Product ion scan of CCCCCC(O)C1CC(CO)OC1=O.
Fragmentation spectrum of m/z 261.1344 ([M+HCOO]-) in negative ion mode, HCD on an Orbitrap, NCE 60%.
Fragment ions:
44.9978, 100 "CHO2-"
57.0342, 19 "C3H5O-"
59.0135, 23 "C2H3O2-"
69.0342, 4 "C4H5O-"
80.0265, 2 "C5H4O-"
95.0499, 4 "C6H7O-"
97.0656, 40 "C6H9O-"
123.0812, 24 "C8H11O-"
125.0969, 67 "C8H13O-"
141.0918, 2 "C8H13O2-"
